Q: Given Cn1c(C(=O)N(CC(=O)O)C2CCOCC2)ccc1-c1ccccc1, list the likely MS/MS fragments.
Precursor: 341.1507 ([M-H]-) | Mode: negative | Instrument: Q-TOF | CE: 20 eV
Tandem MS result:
S (30-100%): m/z 341.151	297.161
M (5-30%): m/z 213.104	212.095	156.082
W (0-5%): m/z 249.139	142.066
Collision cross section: 188.8
